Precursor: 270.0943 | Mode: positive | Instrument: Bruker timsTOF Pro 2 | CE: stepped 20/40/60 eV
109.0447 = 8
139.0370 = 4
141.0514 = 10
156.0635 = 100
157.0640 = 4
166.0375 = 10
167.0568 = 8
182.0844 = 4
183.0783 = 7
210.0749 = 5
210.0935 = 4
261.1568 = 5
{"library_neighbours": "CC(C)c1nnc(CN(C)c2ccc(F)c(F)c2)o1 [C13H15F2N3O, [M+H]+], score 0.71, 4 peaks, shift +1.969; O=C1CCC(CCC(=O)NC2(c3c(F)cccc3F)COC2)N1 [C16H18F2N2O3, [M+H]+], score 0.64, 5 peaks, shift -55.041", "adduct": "[M+H-CH3OH]+", "candidate_formulas": "C9H23N3O4S2 (+0.8 ppm), C14H17F2NO4 (+2.2 ppm), C12H19F4NOS (+3.0 ppm), C11H25Cl2N3S (-4.6 ppm), C8H18F2N5O3P (+5.7 ppm); 39 CHNOPSFCl formulas within 10 ppm", "formula": "C14H17F2NO4", "precursor_ion": "C13H14F2NO3+", "fragments": "210.0749 C11H10F2NO+, 156.0635 C8H8F2N+, 141.0514 C8H7F2+, 139.0370 C8H5F2+, 109.0447 C7H6F+", "smiles": "COC(=O)C(C)(NC(=O)C(C)OC)c1cc(F)ccc1F", "name": "methyl 2-(2,5-difluorophenyl)-2-(2-methoxypropanamido)propanoate"}
